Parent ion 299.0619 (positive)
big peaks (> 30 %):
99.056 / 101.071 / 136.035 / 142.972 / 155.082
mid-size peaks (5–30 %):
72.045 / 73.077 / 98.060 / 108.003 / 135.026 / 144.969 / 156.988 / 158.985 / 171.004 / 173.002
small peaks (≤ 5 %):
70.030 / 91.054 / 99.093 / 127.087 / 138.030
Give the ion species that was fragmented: [M+H]+. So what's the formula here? C13H15ClN2O2S. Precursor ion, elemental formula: C13H16ClN2O2S+. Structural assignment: C1C(=O)NCCN1C(=O)CCSc1ccccc1Cl. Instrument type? Bruker timsTOF Pro 2. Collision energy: 40 eV. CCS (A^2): 166.5.
